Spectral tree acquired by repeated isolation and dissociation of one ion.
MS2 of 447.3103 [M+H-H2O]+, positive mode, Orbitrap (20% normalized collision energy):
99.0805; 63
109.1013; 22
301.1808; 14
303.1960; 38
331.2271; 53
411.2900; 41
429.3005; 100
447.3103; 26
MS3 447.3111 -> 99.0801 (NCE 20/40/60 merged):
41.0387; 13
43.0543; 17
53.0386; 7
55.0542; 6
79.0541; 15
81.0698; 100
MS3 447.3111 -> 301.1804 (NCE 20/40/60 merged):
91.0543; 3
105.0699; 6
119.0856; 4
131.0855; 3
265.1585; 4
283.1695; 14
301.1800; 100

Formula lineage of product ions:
C27H43O5+ -(C21H32O4)-> C6H11O+
C27H43O5+ -(C8H18O2)-> C19H25O3+
Formula: C27H44O6
Np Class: Terpenoids / Steroids
Smiles: C1(=O)C=C2C(CCC3(C)C(C(C)C(O)CCC(C)(C)O)CCC23O)C2(C)CC(O)C(O)CC12
